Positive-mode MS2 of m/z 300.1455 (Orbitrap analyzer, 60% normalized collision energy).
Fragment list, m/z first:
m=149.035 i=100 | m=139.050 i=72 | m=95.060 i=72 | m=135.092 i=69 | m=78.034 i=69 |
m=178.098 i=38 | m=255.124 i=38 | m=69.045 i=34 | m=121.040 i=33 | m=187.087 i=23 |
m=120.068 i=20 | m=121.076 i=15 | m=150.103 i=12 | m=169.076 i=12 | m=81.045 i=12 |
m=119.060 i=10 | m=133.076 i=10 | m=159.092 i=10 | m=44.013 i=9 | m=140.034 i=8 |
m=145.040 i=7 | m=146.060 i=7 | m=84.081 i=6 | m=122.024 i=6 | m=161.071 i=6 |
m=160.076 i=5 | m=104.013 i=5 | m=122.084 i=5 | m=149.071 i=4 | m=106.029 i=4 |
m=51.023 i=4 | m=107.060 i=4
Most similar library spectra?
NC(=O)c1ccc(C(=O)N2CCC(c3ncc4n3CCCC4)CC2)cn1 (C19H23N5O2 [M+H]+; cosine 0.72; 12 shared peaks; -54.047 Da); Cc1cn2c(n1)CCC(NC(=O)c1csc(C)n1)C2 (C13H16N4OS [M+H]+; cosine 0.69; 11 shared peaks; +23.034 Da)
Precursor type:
[M+H]+
Identify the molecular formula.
C15H17N5O2
Elucidated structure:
NC(=O)c1ccc(C(=O)N2CCCC(c3ncc[nH]3)C2)cn1
